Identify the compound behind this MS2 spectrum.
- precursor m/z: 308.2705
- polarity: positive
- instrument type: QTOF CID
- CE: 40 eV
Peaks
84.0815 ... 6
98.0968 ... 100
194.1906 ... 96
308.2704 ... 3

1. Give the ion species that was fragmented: [M+H]+
2. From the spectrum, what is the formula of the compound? C18H33N3O
3. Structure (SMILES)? C1CCC(C(N)=O)N1C1CCN(CC2CCCCCC2)CC1
4. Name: 1-[1-(cycloheptylmethyl)piperidin-4-yl]pyrrolidine-2-carboxamide
